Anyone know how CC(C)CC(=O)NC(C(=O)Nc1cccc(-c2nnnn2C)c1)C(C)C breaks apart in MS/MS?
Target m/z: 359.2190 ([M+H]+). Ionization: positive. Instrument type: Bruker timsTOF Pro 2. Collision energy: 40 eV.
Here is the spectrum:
72.081 100 C4H10N+
119.060 6
133.076 32
134.075 4
176.093 20
230.143 6 C12H16N5+
275.154 4
275.162 13
